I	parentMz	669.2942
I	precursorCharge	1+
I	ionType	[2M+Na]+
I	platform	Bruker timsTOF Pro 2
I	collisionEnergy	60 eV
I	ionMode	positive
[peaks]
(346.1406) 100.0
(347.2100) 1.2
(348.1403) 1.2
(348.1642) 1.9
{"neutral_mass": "323.1521", "formula": "C20H21NO3", "precursor_ion": "C40H42N2NaO6+", "rdbe": "11"}
